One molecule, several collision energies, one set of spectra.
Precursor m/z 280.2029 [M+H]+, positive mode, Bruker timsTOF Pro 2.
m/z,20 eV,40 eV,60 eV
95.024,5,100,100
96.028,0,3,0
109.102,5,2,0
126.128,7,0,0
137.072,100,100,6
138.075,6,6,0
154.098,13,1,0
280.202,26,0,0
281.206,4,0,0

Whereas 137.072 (C7H9N2O+) is the most intense fragment under gentle conditions, 95.024 (C4H3N2O+) prevails under harsh ones.
Give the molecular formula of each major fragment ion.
154.098 C7H12N3O+, 137.072 C7H9N2O+, 95.024 C4H3N2O+
Formula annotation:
C15H25N3O2
Best-matching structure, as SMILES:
CCCn1cc(C(=O)NCC2CCOC2C(C)C)cn1
What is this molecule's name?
N-{[(2R,3R)-2-(propan-2-yl)oxolan-3-yl]methyl}-1-propyl-1H-pyrazole-4-carboxamide
